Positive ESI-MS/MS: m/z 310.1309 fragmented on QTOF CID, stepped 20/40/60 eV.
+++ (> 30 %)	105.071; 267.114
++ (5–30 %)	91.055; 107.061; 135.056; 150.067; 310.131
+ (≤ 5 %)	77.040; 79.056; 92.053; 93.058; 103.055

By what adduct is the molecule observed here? [M+H]+
Monoisotopic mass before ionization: 309.1226
What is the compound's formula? C16H15N5O2
Annotated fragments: 105.071 C8H9+, 93.058 C6H7N+, 91.055 C7H7+
Q: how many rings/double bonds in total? 12
Annotated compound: N-[4-(5-oxo-4,5-dihydro-1H-1,2,3,4-tetrazol-1-yl)phenyl]-3-phenylpropanamide
Give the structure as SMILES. O=C(CCc1ccccc1)Nc1ccc(-n2nn[nH]c2=O)cc1
